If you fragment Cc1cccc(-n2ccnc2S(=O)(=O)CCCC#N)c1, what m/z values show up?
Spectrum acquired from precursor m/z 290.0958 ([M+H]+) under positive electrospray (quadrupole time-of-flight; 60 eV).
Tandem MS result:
{"m_z": [77.039, 89.039, 90.047, 91.055, 104.050, 116.050, 117.058, 118.066, 130.066, 131.073, 142.054, 146.061, 157.077, 159.092, 162.026, 188.040],
 "height": [108, 106, 139, 662, 158, 199, 742, 999, 916, 494, 210, 294, 335, 172, 169, 96],
 "label": ["C6H5+", "C7H5+", "C7H6+", "C7H7+", "", "", "", "", "", "", "C9H6N2+", "", "C10H9N2+", "C10H11N2+", "C8H6N2S+", "C10H8N2S+"]}
